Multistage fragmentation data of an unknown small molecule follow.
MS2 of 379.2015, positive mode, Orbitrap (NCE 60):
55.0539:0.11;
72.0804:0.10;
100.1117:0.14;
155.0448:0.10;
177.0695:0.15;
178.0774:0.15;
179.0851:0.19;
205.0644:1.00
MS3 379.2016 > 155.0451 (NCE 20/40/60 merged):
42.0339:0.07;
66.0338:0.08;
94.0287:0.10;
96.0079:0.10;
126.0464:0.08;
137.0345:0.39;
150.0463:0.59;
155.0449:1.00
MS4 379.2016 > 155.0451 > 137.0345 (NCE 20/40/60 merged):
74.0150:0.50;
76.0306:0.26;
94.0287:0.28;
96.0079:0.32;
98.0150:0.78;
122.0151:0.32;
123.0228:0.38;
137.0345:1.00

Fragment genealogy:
C23H27N2O3+ -(C17H20)-> C6H7N2O3+ -(H2O)-> C6H5N2O2+
Ionized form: [M+H]+
Formula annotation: C23H26N2O3
Known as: cycloheptyl 6-methyl-4-(1-naphthyl)-2-oxo-1,2,3,4-tetrahydro-5-pyrimidinecarboxylate
Give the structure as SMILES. CC1=C(C(=O)OC2CCCCCC2)C(c2cccc3ccccc23)NC(=O)N1
